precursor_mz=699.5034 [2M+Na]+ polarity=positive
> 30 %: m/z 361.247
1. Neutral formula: C19H34N2O3
2. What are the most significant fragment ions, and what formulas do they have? 361.247 C19H34N2NaO3+
3. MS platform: Bruker timsTOF Pro 2
4. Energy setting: 20 eV
5. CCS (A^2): 261.2
